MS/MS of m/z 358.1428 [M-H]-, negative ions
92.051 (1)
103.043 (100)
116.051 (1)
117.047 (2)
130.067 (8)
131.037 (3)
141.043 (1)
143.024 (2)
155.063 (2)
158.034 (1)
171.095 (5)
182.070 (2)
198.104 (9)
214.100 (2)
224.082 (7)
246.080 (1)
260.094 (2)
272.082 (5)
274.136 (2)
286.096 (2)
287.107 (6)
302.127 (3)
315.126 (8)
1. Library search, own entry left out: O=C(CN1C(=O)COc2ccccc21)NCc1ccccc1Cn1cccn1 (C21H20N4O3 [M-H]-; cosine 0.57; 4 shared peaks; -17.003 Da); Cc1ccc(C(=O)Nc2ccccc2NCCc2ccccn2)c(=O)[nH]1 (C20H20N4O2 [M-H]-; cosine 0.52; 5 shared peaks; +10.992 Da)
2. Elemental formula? C19H17N7O
3. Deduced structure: Cc1nn(-c2ccccc2)c(C)c1C(=O)Nc1cccc(-c2nnn[nH]2)c1
4. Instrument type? Bruker timsTOF Pro 2
5. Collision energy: 40 eV
6. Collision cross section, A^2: 185.2
